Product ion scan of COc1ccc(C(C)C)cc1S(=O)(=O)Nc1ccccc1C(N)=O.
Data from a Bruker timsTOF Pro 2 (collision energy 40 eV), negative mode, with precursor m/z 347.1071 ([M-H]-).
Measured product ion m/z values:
347.107 | 38 "C17H19N2O4S-"
329.096 | 23 "C17H17N2O3S-"
317.059 | 11 "C15H13N2O4S-"
315.080 | 9 "C16H15N2O3S-"
304.101 | 31 "C16H18NO3S-"
288.068 | 5 "C15H14NO3S-"
274.054 | 7 "C14H12NO3S-"
268.121 | 14
267.114 | 16
250.110 | 6
249.103 | 10
224.108 | 100
213.059 | 6 "C10H13O3S-"
210.092 | 11
198.105 | 5
135.056 | 4 "C7H7N2O-"
134.046 | 10
132.033 | 7
117.046 | 8 "C7H5N2-"
92.050 | 6 "C6H6N-"
CCS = 179.1
